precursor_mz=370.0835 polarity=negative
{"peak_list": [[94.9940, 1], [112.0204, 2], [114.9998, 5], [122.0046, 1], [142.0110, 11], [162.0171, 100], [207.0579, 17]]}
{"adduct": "[M-H]-", "neutral_mass": "371.0893", "formula": "C16H13F4N3O3", "name": "5-fluoro-3-(3-{[5-(trifluoromethyl)pyridin-2-yl]oxy}pyrrolidine-1-carbonyl)pyridin-2-ol", "smiles": "O=C(c1cc(F)cnc1O)N1CCC(Oc2ccc(C(F)(F)F)cn2)C1", "instrument": "Bruker timsTOF Pro 2", "collision_energy": "20/40/60 eV combined", "ccs": "259.1"}
